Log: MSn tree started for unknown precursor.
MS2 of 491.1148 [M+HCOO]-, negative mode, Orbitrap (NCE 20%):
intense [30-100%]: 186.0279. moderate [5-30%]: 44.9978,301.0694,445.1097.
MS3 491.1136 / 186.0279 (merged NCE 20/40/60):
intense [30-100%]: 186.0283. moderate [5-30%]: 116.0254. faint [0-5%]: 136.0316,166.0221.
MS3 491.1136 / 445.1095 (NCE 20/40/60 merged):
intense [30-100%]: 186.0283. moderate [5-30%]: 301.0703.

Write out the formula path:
C23H16F5N4O3-, minus C16H13F2NO3 gives C7H3F3N3-
C23H16F5N4O3-, minus CH2O2 gives C22H14F5N4O-
{"formula": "C22H15F5N4O", "smiles": "O=C(NCc1ccc(F)cc1F)c1ccc(Cn2c(C(F)(F)F)nc3cccnc32)cc1", "name": "N-[(2,4-DIFLUOROPHENYL)METHYL]-4-{[2-(TRIFLUOROMETHYL)-3H-IMIDAZO[4,5-B]PYRIDIN-3-YL]METHYL}BENZAMIDE"}
